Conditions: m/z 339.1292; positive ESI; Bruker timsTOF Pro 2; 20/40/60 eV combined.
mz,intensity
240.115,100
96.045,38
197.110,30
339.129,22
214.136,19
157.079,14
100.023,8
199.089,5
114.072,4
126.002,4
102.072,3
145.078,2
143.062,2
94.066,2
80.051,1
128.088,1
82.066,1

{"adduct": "[M+H]+", "formula": "C15H19FN4O2S", "groups": "tertiary amine, urea, pyrrolidine, thiophene", "smiles": "Cc1cc(CN2CC(F)CC2CNC(=O)Nc2ccsc2)on1", "name": "3-{[(2S,4S)-4-fluoro-1-[(3-methyl-1,2-oxazol-5-yl)methyl]pyrrolidin-2-yl]methyl}-1-(thiophen-3-yl)urea"}
